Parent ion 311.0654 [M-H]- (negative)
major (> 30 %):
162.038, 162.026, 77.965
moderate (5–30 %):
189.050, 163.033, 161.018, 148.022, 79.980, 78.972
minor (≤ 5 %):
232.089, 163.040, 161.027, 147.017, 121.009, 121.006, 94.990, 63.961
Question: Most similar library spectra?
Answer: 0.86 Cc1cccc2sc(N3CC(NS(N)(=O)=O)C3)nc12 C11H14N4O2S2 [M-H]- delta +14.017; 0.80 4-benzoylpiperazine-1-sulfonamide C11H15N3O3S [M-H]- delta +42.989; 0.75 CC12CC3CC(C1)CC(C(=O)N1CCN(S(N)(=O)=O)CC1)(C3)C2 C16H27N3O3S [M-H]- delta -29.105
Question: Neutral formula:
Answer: C12H16N4O2S2
Question: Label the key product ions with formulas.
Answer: 189.050 C10H9N2S-; 163.033 C8H7N2S-; 162.038 C9H8NS-; 162.026 C8H6N2S-; 148.022 C8H6NS-; 79.980 H2NO2S-; 78.972 HNO2S-; 77.965 NO2S-
Question: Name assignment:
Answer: 4-(4-methyl-1,3-benzothiazol-2-yl)piperazine-1-sulfonamide
Question: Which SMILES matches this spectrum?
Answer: Cc1cccc2sc(N3CCN(S(N)(=O)=O)CC3)nc12
Question: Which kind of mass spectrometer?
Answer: Bruker timsTOF Pro 2
Question: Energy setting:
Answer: 60 eV
Question: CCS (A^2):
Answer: 187.1
